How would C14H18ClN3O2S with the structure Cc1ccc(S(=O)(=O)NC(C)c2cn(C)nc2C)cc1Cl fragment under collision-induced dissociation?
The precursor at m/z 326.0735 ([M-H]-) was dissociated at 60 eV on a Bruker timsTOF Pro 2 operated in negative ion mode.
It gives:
#m/e,rel. int.
63.963,30
77.967,6
95.061,52
103.043,4
104.051,13
125.016,27
140.026,11
141.014,6
184.052,7
188.978,17
189.021,11
203.990,100
CCS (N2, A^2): 173.0
